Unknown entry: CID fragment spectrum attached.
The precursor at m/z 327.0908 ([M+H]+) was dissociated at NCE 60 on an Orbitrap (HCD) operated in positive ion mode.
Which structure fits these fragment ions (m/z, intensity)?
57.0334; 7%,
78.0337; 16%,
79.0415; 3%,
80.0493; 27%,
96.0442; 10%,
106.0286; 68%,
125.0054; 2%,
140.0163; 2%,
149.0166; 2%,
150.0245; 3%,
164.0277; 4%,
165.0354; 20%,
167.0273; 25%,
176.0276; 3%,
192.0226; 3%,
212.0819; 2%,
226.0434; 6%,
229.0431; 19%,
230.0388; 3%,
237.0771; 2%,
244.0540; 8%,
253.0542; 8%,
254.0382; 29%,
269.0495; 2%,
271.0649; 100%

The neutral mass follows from [M+H]+ as 327.0908 - 1.0073 = 326.0835 Da.
At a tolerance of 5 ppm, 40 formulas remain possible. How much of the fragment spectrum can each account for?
C15H16ClFN2O3 +0.5 ppm, 97%
C16H14N4O2S -0.7 ppm, 100%
C9H17ClFN6O2P +3.7 ppm, 99%
C9H11FN10OS +4.0 ppm, 99%
Formula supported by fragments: C16H14N4O2S, -0.7 ppm, RDBE 12.
Assign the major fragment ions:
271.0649 C13H11N4OS+, loss of C3H4O
254.0382 C13H8N3OS+, loss of C3H7NO
253.0542 C13H9N4S+, loss of C3H6O2
165.0354 C7H7N3S+, loss of C9H8NO2
106.0286 C6H4NO+, loss of C10H11N3OS
80.0493 C5H6N+, loss of C11H9N3O2S
78.0337 C5H4N+, loss of C11H11N3O2S
The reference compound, CCC(=O)Nc1nc2ccc(NC(=O)c3cccnc3)cc2s1, has the formula C16H14N4O2S.
